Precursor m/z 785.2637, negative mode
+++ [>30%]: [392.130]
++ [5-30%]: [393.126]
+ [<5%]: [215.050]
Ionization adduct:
[2M-H]-
State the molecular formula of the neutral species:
C18H23N3O5S
SMILES:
CC(Cc1ccc(NS(=O)(=O)c2cnn(C3CCOCC3)c2)cc1)C(=O)O
Instrument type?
Bruker timsTOF Pro 2
CE:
stepped 20/40/60 eV
CCS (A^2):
255.2
